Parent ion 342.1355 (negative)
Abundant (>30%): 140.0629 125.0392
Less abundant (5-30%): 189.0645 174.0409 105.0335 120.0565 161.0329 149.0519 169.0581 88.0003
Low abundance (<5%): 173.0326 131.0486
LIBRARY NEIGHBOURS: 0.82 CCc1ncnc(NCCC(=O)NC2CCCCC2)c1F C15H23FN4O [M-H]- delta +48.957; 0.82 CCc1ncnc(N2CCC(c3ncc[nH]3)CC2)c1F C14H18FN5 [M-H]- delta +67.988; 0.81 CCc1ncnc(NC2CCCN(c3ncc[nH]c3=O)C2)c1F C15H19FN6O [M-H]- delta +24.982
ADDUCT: [M-H]-
NEUTRAL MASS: 343.1420
FORMULA: C15H17F4N5
SMILES: CCc1ncnc(N2CCC(c3ncc(C(F)(F)F)[nH]3)CC2)c1F
INSTRUMENT: Bruker timsTOF Pro 2
COLLISION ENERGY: 60 eV
CCS: 179.3
